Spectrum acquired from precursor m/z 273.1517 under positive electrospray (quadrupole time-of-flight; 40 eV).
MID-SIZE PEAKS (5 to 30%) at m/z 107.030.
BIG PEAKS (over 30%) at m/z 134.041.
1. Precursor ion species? [M+H]+
2. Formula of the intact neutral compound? C15H17FN4
3. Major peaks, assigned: 134.041 C8H5FN+, 107.030 C7H4F+
4. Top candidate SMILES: C(NC(C)Cn1cc(C)cn1)c1ccc(C#N)cc1F
